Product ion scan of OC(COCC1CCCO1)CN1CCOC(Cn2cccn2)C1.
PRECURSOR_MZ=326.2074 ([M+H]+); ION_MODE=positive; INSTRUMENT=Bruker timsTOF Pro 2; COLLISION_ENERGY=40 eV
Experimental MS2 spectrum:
70.065;0.12
100.076;0.17
107.061;1.00
112.076;0.85
114.091;0.24
125.071;0.74
138.092;0.32
180.114;0.86
206.128;0.15
224.139;0.36
258.169;0.09
326.207;0.11
